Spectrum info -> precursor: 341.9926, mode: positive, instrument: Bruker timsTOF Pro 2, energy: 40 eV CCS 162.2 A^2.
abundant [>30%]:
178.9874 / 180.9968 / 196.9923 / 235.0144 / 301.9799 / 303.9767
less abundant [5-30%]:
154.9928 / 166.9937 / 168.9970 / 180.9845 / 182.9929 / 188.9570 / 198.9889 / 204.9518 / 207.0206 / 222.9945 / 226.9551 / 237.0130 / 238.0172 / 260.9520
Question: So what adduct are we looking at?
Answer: [M+H]+
Question: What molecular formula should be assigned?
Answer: C10H7ClF3N3O3S
Question: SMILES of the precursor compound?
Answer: Cc1nc(NS(=O)(=O)c2ccc(Cl)cc2C(F)(F)F)no1
Question: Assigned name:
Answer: 4-chloro-N-(5-methyl-1,2,4-oxadiazol-3-yl)-2-(trifluoromethyl)benzene-1-sulfonamide
